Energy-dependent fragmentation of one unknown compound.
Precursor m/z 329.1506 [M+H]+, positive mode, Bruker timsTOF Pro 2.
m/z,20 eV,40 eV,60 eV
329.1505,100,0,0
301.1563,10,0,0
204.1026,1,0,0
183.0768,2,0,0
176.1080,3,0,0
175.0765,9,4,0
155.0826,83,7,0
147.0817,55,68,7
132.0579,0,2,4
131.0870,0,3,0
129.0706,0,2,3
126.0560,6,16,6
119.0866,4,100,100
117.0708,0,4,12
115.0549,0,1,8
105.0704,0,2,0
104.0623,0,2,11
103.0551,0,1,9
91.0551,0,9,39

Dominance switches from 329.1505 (C18H21N2O4+) to 119.0866 (C9H11+) across the collision energy range.
Q: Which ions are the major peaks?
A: 155.0826 C7H11N2O2+, 147.0817 C10H11O+, 126.0560 C6H8NO2+, 119.0866 C9H11+, 117.0708 C9H9+, 104.0623 C8H8+, 91.0551 C7H7+
Q: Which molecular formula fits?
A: C18H20N2O4
Q: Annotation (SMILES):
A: Cc1cc2c(cc1C)OC(C(=O)N1CC(c3cc(CO)on3)C1)C2
